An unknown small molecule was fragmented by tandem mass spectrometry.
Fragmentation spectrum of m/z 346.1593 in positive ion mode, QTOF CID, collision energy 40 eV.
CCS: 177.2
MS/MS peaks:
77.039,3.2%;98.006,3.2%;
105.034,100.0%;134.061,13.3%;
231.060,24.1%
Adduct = [M+H]+
Formula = C18H23N3O2S
Smiles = CCC1COCCN1Cc1csc(CNC(=O)c2ccccc2)n1
